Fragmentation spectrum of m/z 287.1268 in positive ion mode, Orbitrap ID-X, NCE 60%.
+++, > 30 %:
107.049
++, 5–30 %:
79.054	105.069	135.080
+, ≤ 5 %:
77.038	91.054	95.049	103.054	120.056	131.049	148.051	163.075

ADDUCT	[M+H]+
PRECURSOR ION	C17H19O4+
DIAGNOSTIC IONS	107.049 = hydroxybenzyl
FORMULA	C17H18O4
GROUPS	ketone; phenol; methoxy; benzene ring
SMILES	COc1cccc(OC)c1C(=O)CCc1ccc(O)cc1
NAME	1-(2,6-dimethoxyphenyl)-3-(4-hydroxyphenyl)propan-1-one
